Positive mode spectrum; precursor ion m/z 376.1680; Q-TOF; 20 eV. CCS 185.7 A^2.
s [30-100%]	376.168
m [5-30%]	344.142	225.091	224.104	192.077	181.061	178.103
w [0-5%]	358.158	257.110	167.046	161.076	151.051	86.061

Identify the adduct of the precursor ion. [M+H]+
Give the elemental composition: C19H22FN3O4
Calculated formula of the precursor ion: C19H23FN3O4+
Assign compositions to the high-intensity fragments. 344.142 C18H19FN3O3+, 192.077 C9H10N3O2+, 181.061 C8H9N2O3+, 178.103 C11H13FN+
Give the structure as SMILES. COCCn1nc(C(=O)N2CCOC(c3cccc(F)c3)C2C)ccc1=O
